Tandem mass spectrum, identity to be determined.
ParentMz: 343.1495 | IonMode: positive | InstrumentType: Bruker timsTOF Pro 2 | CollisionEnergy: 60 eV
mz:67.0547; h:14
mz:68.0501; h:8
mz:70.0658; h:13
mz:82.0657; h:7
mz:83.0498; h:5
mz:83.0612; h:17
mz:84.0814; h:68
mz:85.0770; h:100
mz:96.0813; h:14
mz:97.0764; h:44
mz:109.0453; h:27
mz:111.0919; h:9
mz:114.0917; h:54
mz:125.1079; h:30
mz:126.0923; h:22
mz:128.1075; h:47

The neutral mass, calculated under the [M+H]+ assumption, is 343.1495 - 1.0073 = 342.1422 Da.
Within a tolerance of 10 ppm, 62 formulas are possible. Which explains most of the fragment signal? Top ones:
C11H18F4N6O2 -1.5 ppm, 100%
C14H17F3N6O +1.8 ppm, 100%
C16H23FN2O3S +2.6 ppm, 100%
C12H22F3N4O2P -3.0 ppm, 100%
Peak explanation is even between C16H23FN2O3S and C11H18F4N6O2. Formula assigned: C16H23FN2O3S (+2.6 ppm, RDBE 6).
Fragment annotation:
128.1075 C7H14NO+, loss of C9H10FNO2S
114.0917 C6H12NO+, loss of C10H12FNO2S
97.0764 C5H9N2+, loss of C11H15FO3S
85.0770 C4H9N2+, loss of C12H15FO3S
84.0814 C5H10N+, loss of C11H14FNO3S
Fragment-to-structure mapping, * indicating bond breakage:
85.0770 *N1CCN(*)CC1
The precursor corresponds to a C16H23FN2O3S species with structure Cc1ccc(S(=O)(=O)N2CCN(C3CCOCC3)CC2)cc1F.
